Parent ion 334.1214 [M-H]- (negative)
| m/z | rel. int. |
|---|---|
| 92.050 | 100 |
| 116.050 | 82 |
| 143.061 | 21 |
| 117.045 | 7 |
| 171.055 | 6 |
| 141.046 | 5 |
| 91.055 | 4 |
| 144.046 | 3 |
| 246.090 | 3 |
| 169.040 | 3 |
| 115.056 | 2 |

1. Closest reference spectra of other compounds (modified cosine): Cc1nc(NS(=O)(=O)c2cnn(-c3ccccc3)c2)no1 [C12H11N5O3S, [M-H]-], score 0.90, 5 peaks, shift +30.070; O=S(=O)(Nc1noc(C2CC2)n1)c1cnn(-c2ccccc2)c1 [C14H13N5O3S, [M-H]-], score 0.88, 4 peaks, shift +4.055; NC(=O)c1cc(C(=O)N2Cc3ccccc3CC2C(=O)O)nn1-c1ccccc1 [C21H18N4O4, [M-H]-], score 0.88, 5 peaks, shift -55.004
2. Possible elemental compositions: C9H15F6N7 (-1.9 ppm), C10H22N7O2PS (-2.0 ppm), C19H17N3O3 (+5.0 ppm), C15H21F3NO2P (+7.4 ppm); 59 CHNOPSFCl formulas within 10 ppm
3. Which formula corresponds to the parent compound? C19H17N3O3
4. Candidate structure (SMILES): O=C(NC(Cc1ccccc1)C(=O)O)c1cnn(-c2ccccc2)c1
5. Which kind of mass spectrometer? Bruker timsTOF Pro 2
6. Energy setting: 60 eV
7. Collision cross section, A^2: 187.7
